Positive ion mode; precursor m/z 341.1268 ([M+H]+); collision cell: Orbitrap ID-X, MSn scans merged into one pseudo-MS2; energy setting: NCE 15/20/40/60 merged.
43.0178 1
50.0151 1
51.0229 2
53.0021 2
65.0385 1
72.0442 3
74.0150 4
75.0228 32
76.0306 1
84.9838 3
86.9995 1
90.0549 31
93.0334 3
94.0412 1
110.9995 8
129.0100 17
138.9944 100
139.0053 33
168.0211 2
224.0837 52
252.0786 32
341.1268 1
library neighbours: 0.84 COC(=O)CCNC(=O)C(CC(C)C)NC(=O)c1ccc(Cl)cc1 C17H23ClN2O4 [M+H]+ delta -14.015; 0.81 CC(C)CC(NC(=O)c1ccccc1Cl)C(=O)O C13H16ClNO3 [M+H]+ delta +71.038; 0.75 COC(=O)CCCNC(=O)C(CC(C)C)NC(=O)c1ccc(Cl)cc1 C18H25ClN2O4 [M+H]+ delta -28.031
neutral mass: 340.1190
candidate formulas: C16H21ClN2O4 (+1.6 ppm), C13H22ClFN2O5 (-1.8 ppm), C14H23ClF2N2OS (+2.2 ppm); 35 CHNOPSFCl formulas within 5 ppm
formula: C16H21ClN2O4
precursor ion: C16H22ClN2O4+
smiles: Clc1ccc(C(=O)NC(CC(C)C)C(=O)NCCC(=O)O)cc1
